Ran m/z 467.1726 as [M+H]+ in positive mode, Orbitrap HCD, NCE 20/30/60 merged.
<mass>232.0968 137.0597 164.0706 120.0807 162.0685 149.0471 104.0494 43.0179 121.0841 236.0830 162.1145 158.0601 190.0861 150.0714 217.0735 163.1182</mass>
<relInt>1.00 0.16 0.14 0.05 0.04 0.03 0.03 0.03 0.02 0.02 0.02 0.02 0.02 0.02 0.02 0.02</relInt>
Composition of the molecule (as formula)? C24H23FN4O5. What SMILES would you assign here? COc1cccc(-c2nc(COC(=O)c3nnn(-c4ccc(C)c(F)c4)c3C)c(C)o2)c1OC.
